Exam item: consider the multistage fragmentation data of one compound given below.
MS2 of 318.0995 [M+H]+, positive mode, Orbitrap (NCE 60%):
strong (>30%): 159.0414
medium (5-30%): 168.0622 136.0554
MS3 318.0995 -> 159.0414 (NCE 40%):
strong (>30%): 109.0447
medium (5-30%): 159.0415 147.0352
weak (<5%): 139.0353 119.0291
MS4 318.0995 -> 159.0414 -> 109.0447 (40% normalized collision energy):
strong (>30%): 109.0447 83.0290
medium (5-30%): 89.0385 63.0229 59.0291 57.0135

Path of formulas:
C12H15F3N5S+ -(C4H9N5S)-> C8H6F3+ -(CF2)-> C7H6F+
Give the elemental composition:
C12H14F3N5S
Annotation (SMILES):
Cn1nnnc1SCCNCc1ccccc1C(F)(F)F
